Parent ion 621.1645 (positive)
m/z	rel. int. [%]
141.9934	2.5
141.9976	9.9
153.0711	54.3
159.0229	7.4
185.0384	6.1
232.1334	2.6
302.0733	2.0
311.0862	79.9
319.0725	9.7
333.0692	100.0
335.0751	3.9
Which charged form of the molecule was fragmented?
[2M+H]+
Neutral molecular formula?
C14H15FN2O3S
Which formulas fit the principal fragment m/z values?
311.0862 C14H16FN2O3S+; 153.0711 C9H10FO+
Enter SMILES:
O=C(NC(C)c1c(F)cccc1OC)c1cc(OC)ns1
Which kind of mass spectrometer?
Bruker timsTOF Pro 2
Energy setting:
40 eV
CCS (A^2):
235.6
